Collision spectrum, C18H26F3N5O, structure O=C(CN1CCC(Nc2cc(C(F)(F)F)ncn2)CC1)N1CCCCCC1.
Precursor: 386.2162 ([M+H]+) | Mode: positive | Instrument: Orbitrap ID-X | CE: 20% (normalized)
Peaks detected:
HIGH | 386.2158 [C18H27F3N5O+]
MID | 259.1164 [C11H14F3N4+]
LOW | 216.0746 [C9H9F3N3+]
